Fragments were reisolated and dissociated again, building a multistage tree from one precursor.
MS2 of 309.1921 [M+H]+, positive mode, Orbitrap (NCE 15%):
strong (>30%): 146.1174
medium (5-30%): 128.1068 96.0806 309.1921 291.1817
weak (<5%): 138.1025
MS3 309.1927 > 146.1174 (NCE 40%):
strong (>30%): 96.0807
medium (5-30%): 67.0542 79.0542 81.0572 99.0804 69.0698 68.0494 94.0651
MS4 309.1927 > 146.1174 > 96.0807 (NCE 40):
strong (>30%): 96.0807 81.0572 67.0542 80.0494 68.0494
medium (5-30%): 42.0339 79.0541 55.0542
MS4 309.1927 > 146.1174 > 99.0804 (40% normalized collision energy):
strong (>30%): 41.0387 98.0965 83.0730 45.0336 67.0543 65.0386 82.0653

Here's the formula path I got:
C15H25N4O3+ -(C8H9N3O)-> C7H16NO2+ -(CH6O2)-> C6H10N+
C15H25N4O3+ -(C8H9N3O)-> C7H16NO2+ -(CH5NO)-> C6H11O+
{"formula": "C15H24N4O3", "smiles": "COCC1(O)CCN(C(=O)NC2CCc3[nH]ncc3C2)CC1"}
